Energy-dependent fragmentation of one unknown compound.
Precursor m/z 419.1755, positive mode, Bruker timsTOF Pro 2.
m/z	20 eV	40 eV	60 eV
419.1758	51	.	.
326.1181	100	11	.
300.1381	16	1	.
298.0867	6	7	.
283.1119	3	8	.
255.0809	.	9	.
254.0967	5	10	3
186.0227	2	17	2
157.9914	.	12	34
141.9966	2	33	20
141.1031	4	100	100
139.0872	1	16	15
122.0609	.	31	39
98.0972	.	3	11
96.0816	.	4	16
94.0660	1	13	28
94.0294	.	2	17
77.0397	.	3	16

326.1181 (C14H20N3O4S+) dominates at low energy and 141.1031 (C7H13N2O+) at high energy.
Question: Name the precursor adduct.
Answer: [M+H]+
Question: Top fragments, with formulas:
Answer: 326.1181 C14H20N3O4S+; 300.1381 C13H22N3O3S+; 186.0227 C7H8NO3S+; 157.9914 C5H4NO3S+; 141.9966 C5H4NO2S+; 141.1031 C7H13N2O+; 139.0872 C7H11N2O+; 122.0609 C7H8NO+
Question: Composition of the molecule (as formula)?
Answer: C20H26N4O4S
Question: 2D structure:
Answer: CCOc1ccncc1S(=O)(=O)N1CCCCC1CNC(=O)Nc1ccccc1
